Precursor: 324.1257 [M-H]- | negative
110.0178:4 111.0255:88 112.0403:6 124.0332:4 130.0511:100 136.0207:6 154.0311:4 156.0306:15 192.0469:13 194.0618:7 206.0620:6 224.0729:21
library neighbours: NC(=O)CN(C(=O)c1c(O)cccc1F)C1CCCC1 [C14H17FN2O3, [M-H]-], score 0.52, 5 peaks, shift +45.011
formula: C16H20FNO5
precursor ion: C16H19FNO5-
groups: ester; amide; phenol; benzene ring; aryl fluoride
smiles: CC(C)(C)OC(=O)C1(NC(=O)c2ccc(O)c(F)c2)CCOC1
instrument: Bruker timsTOF Pro 2
collision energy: 40 eV
ccs: 178.8
